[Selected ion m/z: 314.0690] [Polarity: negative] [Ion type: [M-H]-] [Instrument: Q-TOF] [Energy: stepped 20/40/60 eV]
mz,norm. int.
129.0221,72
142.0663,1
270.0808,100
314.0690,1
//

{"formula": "C16H14ClN3O2", "fragments": "270.0808 C15H13ClN3-, 129.0221 C5H6ClN2-", "neutral_losses": "CO2 (carbon dioxide) to 270.0808", "rdbe": "11", "smiles": "Cc1nn(Cc2cc(C(=O)O)c3ccccc3n2)c(C)c1Cl"}
